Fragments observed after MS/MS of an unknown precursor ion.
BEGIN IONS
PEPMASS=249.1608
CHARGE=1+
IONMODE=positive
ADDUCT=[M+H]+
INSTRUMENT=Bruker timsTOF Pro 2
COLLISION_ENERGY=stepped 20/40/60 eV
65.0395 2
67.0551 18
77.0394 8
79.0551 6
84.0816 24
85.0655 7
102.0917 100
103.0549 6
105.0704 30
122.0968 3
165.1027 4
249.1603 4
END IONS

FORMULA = C14H20N2O2
SMILES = O=C(NCCc1ccccc1)NC1(CO)CCC1
